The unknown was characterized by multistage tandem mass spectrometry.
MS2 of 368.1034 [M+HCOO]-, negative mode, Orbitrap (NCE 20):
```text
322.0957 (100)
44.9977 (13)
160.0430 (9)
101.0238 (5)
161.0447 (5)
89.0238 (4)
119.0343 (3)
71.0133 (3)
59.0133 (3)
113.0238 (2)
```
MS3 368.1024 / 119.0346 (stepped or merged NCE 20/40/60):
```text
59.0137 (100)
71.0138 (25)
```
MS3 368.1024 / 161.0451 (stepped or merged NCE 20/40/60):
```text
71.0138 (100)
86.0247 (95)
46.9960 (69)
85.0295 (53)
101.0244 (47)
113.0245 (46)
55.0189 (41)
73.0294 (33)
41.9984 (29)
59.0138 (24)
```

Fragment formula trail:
C13H22NO9S-, minus C9H15NO5S gives C4H7O4-
C13H22NO9S-, minus C7H13NO4S gives C6H9O5-
- So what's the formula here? C12H21NO7S
- Report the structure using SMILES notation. CSC=CC(=O)NCCOC1OC(CO)C(O)C(O)C1O
- Compound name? Entadamide-a-beta-d-glucopyranoside
- Known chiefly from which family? Fabaceae
